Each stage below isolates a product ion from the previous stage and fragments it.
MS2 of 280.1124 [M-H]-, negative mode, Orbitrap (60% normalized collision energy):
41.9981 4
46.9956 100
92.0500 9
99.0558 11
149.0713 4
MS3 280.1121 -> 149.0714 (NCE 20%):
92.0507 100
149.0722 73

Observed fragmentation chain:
C13H18N3O2S- -(C5H9NOS)-> C8H9N2O-
Chemical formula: C13H19N3O2S
Structure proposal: c1cc(NC(=O)C(N)CCSC)cc(C(=O)NC)c1
